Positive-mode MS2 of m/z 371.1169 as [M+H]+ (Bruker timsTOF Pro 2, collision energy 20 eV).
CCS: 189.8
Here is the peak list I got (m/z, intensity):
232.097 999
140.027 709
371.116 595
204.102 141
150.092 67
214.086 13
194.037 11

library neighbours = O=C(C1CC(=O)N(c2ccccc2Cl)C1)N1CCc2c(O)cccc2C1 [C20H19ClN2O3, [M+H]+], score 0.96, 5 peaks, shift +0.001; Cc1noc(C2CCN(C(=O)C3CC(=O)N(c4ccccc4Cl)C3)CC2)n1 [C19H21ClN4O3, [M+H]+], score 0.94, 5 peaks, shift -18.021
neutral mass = 370.1084
candidate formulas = C14H23FO8S (-0.4 ppm), C12H17F3N4O6 (-1.1 ppm), C20H19ClN2O3 (+3.3 ppm), C19H19N2O4P (+3.7 ppm); 126 CHNOPSFCl formulas within 10 ppm
formula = C20H19ClN2O3
smiles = O=C(C1CC(=O)N(c2ccccc2Cl)C1)N1CCc2ccc(O)cc2C1
